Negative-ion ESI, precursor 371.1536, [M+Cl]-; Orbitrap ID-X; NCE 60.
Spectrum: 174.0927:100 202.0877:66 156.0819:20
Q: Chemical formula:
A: C21H24N2O2
Q: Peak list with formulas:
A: 202.0877 C12H12NO2-; 174.0927 C11H12NO-; 156.0819 C11H10N-
Q: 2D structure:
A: Cc1ccc(NC(=O)C2CC(=O)N(c3ccc(C)cc3C)C2)c(C)c1
